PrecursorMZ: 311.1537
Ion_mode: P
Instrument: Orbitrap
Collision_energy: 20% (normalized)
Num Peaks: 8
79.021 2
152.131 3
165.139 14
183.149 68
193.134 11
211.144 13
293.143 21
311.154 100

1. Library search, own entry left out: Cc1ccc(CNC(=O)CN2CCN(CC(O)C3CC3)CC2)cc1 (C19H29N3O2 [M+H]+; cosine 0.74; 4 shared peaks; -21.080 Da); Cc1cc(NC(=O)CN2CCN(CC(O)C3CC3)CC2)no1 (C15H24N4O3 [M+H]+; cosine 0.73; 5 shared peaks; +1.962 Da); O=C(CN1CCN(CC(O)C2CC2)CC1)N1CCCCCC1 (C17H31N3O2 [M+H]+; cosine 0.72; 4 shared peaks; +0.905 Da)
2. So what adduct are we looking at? [M+H]+
3. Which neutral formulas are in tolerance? C14H22N4O2S (+0.2 ppm), C13H24ClFN2O3 (+1.5 ppm), C9H17F3N8O (-4.3 ppm); 13 CHNOPSFCl formulas within 5 ppm
4. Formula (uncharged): C14H22N4O2S
5. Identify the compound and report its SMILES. O=C(CN1CCN(CC(O)C2CC2)CC1)Nc1nccs1
